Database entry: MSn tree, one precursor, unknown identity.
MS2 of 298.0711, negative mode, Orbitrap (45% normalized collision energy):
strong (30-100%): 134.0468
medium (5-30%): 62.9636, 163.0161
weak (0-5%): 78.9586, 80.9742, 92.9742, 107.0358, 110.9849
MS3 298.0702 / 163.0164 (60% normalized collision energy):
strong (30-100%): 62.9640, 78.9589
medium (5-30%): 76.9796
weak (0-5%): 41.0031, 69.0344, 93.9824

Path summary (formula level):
C10H13N5O4P-, minus C5H5N5 gives C5H8O4P-
- Precursor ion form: [M-H]-
- Determine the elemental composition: C10H14N5O4P
- Please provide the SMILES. Nc1ncc2ncn(CC3(OCP(=O)(O)O)CC3)c2n1
- Compound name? Besifovir
